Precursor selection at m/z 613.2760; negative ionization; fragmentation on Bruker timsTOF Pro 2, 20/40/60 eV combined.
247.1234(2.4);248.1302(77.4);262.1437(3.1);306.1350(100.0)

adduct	[2M-H]-
formula	C16H21NO5
precursor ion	C32H41N2O10-
fragments	306.1350 C16H20NO5-, 262.1437 C15H20NO3-, 248.1302 C14H18NO3-
smiles	Cc1cc(OCC(=O)O)ccc1NC(=O)C1(C)CCCOC1
name	2-[3-methyl-4-(3-methyloxane-3-amido)phenoxy]acetic acid
